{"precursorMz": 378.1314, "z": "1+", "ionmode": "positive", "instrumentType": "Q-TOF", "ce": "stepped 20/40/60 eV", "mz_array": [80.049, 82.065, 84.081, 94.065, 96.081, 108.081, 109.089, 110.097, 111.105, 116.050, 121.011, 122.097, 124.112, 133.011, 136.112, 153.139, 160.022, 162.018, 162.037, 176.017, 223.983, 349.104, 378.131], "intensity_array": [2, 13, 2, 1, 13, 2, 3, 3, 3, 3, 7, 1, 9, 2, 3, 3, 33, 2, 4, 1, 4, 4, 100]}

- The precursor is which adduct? [M+H]+
- Mass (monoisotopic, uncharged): 377.1232
- Which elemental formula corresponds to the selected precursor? C18H24N3O2S2+
- Major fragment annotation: 349.104 C17H21N2O2S2+, 223.983 C9H6NO2S2+, 162.037 C9H8NS+, 160.022 C9H6NS+, 124.112 C8H14N+, 111.105 C7H13N+, 96.081 C6H10N+, 82.065 C5H8N+
- formula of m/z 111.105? C7H13N+
- Interpret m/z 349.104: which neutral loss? CH3N
- Molecular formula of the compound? C18H23N3O2S2
- What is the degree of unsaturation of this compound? 9
- Structural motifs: secondary amine; sulfonamide; benzene ring; piperidine; pyrrolidine; thiazole
- SMILES: C1(C2CCN(S(=O)(=O)c3csc(-c4ccccc4)n3)CC2)CCNC1
